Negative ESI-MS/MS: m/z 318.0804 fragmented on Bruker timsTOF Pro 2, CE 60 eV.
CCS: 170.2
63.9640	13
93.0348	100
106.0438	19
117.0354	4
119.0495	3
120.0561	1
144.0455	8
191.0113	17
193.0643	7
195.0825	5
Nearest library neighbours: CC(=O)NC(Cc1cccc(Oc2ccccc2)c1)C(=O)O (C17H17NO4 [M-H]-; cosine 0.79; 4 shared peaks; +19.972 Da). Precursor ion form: [M-H]-. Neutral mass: 319.0878. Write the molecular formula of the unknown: C16H17NO4S. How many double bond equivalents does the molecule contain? 9. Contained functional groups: amide, sulfone, benzene ring. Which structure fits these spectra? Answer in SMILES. CC(C(N)=O)S(=O)(=O)Cc1ccccc1Oc1ccccc1.
